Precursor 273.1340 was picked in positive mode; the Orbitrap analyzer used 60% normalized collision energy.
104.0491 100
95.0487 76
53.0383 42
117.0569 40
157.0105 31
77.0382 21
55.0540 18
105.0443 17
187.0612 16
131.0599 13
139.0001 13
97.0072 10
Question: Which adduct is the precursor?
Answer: [M+H]+
Question: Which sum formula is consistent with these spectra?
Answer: C14H16N4O2
Question: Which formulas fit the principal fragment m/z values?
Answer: 95.0487 C6H7O+, 77.0382 C6H5+, 53.0383 C4H5+
Question: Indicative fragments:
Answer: 77.0382 = phenyl
Question: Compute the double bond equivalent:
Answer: 9
Question: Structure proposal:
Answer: O=C(Nc1cn(-c2ccccc2)nn1)C(OC)C1CC1
